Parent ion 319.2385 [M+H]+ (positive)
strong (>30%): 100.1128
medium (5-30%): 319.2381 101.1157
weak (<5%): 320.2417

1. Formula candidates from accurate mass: C19H30N2O2 (+1.6 ppm), C17H35O3P (-3.6 ppm), C18H35ClO2 (-4.2 ppm), C12H27FN8O (+6.4 ppm), C16H34N2O2S (-9.0 ppm); 11 CHNOPSFCl formulas within 10 ppm
2. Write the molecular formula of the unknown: C19H30N2O2
3. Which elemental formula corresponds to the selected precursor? C19H31N2O2+
4. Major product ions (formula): 100.1128 C6H14N+
5. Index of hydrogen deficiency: 6
6. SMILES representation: C1CC(c2ccccc2CO)CCN1C(=O)C(CCC)N(C)C
7. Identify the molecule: 2-(dimethylamino)-1-{4-[2-(hydroxymethyl)phenyl]piperidin-1-yl}pentan-1-one
8. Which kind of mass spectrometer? Bruker timsTOF Pro 2
9. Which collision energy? 20 eV
10. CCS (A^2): 185.3
